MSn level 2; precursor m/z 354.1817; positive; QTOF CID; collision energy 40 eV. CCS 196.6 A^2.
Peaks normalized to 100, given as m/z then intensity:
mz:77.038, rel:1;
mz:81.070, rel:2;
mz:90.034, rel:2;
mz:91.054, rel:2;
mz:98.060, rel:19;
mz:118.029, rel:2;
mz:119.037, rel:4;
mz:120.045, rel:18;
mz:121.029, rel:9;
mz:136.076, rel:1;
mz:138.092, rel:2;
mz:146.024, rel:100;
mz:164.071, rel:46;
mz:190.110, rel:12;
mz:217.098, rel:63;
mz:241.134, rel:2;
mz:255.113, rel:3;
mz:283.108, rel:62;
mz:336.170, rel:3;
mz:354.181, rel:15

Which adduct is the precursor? [M+H]+
Which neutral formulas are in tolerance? C20H23N3O3 (+1.4 ppm), C12H27N5O5S (+3.2 ppm), C12H28ClN7OS (-5.8 ppm); 46 CHNOPSFCl formulas within 10 ppm
Formula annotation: C20H23N3O3
Fragment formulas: 283.108 C16H15N2O3+; 217.098 C12H13N2O2+; 164.071 C9H10NO2+; 146.024 C8H4NO2+; 98.060 C5H8NO+
In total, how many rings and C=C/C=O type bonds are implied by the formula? 11
Structure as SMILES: N(C(=O)c1noc2c1CCCCC2)c1ccc(C(=O)N2CCCC2)cc1
